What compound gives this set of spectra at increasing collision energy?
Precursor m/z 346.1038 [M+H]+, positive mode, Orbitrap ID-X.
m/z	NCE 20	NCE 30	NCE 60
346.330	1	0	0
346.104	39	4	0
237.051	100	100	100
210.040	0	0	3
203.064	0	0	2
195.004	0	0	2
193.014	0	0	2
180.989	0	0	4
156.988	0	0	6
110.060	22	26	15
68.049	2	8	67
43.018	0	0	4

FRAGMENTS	237.051 C11H13N2S2+; 110.060 C6H8NO+; 68.049 C4H6N+
FORMULA	C17H19N3OS2
NAME	4-{[(3,5-dimethyl-4-isoxazolyl)methyl]sulfanyl}-6,7,8,9-tetrahydro-5H-cyclohepta[4,5]thieno[2,3-d]pyrimidine
SMILES	Cc1noc(C)c1CSc1ncnc2sc3c(c12)CCCCC3
